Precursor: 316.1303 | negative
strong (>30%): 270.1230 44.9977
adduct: [M+HCOO]-
candidate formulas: C15H17N3O2 (+0.1 ppm), C7H19ClFN7O (-1.0 ppm), C7H21N5O4S (+2.5 ppm), C9H23Cl2N5 (-3.5 ppm), C12H18FN3O3 (-4.1 ppm); 10 CHNOPSFCl formulas within 5 ppm
formula: C15H17N3O2
smiles: COc1cccc(C(=O)NC2CCc3nc[nH]c3C2)c1
instrument: Orbitrap ID-X
collision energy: 20% (normalized)
